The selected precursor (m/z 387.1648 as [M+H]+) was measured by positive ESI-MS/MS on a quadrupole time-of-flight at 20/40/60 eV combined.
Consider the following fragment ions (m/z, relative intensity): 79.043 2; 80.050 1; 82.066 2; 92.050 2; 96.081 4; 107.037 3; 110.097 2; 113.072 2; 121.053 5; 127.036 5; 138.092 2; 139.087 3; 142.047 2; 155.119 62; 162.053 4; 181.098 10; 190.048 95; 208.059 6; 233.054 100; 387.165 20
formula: C17H21F3N4O3
smiles: O=C1CC2(CCN(C(=O)NCc3cccc(OCC(F)(F)F)n3)CC2)CN1
